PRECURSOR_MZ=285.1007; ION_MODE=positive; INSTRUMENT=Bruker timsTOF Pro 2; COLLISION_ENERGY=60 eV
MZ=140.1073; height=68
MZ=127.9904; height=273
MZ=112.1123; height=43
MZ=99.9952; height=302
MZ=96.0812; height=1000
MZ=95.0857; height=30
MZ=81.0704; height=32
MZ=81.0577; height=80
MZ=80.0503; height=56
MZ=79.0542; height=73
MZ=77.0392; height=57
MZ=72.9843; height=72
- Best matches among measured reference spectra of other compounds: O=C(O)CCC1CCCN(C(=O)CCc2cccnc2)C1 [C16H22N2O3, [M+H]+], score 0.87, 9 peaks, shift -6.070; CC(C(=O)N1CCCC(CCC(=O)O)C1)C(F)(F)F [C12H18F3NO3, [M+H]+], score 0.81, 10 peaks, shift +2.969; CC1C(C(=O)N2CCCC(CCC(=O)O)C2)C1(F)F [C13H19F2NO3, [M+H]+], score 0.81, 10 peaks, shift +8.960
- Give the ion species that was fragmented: [M+H]+
- Which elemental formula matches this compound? C13H17ClN2O3
- Moieties: carboxylic acid; amide; piperidine; aryl chloride
- Structure, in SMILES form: C(=O)(O)CCC1CCCN(C(=O)c2cc(Cl)c[nH]2)C1
